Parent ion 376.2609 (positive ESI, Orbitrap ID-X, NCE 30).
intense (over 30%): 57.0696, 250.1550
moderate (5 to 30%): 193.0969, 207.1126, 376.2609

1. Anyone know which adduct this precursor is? [M+H]+
2. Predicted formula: C21H33N3O3
3. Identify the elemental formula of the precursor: C21H34N3O3+
4. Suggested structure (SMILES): CCOC(=O)c1ccc(N2CCCN(C(=O)C(C)C(CC)CC)CC2)nc1
5. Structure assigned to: ethyl 6-[4-(3-ethyl-2-methylpentanoyl)-1,4-diazepan-1-yl]pyridine-3-carboxylate
